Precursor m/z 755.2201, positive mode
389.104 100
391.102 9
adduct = [2M+Na]+
formula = C19H18N4O2S
fragments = 389.104 C19H18N4NaO2S+
instrument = Bruker timsTOF Pro 2
collision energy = 20 eV
ccs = 244.8
